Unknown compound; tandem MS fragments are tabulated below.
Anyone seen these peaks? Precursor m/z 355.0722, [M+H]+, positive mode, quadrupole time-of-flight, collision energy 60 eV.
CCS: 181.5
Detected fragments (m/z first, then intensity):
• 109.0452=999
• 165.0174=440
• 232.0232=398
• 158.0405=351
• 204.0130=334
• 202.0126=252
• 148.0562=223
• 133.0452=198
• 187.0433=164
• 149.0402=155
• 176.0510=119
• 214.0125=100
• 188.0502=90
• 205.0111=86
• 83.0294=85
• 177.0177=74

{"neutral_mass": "354.0638", "precursor_ion": "C19H13F2N2OS+", "fragments": "109.0452 C7H6F+", "diagnostic_ions": "109.0452 = fluorobenzyl", "formula": "C19H12F2N2OS", "rdbe": "14", "groups": "benzene ring, thiophene, pyrimidine, aryl fluoride", "smiles": "O=c1[nH]c(Cc2ccc(F)cc2)nc2scc(-c3ccc(F)cc3)c12"}
